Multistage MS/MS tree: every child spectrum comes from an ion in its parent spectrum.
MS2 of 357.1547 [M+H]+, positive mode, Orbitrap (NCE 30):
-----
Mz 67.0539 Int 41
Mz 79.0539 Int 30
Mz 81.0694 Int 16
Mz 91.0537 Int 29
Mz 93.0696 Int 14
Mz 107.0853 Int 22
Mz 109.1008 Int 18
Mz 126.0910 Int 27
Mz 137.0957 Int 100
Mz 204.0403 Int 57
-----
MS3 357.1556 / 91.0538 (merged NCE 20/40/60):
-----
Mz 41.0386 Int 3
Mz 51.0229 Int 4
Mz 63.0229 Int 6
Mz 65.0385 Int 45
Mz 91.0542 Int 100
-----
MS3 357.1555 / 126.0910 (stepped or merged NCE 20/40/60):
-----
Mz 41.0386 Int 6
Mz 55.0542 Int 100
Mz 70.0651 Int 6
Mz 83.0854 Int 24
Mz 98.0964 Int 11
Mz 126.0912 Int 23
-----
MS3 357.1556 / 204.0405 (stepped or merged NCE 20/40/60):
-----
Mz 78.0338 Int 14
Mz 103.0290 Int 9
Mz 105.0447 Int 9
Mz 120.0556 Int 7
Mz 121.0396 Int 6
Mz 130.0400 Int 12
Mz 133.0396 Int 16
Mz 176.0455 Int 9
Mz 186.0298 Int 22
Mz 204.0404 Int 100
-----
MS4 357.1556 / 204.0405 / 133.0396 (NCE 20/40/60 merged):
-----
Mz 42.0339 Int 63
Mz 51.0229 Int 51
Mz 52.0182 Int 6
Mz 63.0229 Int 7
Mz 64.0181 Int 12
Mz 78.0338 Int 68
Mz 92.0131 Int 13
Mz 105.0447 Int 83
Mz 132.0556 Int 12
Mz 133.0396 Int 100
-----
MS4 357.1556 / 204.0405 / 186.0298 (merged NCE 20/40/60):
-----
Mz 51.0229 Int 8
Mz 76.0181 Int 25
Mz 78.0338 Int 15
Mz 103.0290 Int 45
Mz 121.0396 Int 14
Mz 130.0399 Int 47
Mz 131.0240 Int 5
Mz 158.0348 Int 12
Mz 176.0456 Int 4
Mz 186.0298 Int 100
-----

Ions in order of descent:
C18H21N4O4+, minus C11H14N4O4 gives C7H7+
C18H21N4O4+, minus C11H9N3O3 gives C7H12NO+
C18H21N4O4+, minus C9H15NO gives C9H6N3O3+, minus H2O gives C9H4N3O2+
Predicted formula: C18H20N4O4. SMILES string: Cc1cc(C(=O)NC2C3CCOC3C23CCC3)nc2[nH]c(=O)[nH]c(=O)c12.
